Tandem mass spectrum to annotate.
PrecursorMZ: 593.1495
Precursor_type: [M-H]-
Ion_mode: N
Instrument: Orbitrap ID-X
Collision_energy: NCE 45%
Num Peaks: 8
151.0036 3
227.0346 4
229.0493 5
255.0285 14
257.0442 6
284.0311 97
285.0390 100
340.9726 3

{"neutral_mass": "594.1585", "fragments": "285.0390 C15H9O6-; 284.0311 C15H8O6-; 257.0442 C14H9O5-; 255.0285 C14H7O5-", "formula": "C27H30O15", "rdbe": "13", "np_class": "Shikimates and Phenylpropanoids; Flavonoids; Flavonols", "smiles": "c1cc(-c2oc3cc(O)cc(O)c3c(=O)c2OC2OC(COC3OC(C)C(O)C(O)C3O)C(O)C(O)C2O)ccc1O"}
